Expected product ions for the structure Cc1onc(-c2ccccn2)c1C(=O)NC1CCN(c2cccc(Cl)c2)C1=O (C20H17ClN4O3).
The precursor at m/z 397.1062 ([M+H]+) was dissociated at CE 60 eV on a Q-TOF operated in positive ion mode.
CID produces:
strong (>30%): 78.0352 [C5H4N+] 117.0464 145.0405 [C8H5N2O+]
medium (5-30%): 90.0350 [C6H4N+] 130.0656 [C9H8N+] 138.0113 [C7H5ClN+] 140.0273 [C7H7ClN+] 187.0508 [C10H7N2O2+]
